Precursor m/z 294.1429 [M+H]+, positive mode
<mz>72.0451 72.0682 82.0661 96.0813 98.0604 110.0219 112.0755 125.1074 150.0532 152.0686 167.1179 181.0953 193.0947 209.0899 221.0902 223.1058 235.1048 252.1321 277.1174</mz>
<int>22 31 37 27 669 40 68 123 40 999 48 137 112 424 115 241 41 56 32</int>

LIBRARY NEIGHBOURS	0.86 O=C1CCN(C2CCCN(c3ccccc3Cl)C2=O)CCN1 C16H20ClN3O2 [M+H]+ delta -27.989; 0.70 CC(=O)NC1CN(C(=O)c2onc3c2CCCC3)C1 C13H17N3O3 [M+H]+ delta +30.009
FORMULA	C12H18F3N3O2
FRAGMENTS	223.1058 C9H14F3N2O+, 209.0899 C8H12F3N2O+, 181.0953 C7H12F3N2+, 152.0686 C6H9F3N+, 98.0604 C5H8NO+
SMILES	O=C1CCN(C2CCCN(CC(F)(F)F)C2=O)CCN1
INSTRUMENT	Bruker timsTOF Pro 2
COLLISION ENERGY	40 eV
CCS	163.3
